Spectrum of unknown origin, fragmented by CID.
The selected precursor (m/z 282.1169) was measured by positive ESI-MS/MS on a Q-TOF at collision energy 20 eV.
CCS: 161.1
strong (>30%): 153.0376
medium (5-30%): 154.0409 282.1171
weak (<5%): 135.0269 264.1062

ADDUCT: [M+H]+
NEUTRAL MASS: 281.1086
PRECURSOR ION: C14H20NO3S+
FRAGMENTS: 264.1062 C14H18NO2S+; 153.0376 C8H9OS+; 135.0269 C8H7S+
NEUTRAL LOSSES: H2O (water) to 264.1062
FORMULA: C14H19NO3S
RDBE: 6
GROUPS: carboxylic acid; amide; piperidine; thiophene
SMILES: CC(C)c1ccsc1C(=O)N1CCCC(C(=O)O)C1
NAME: 1-[3-(propan-2-yl)thiophene-2-carbonyl]piperidine-3-carboxylic acid
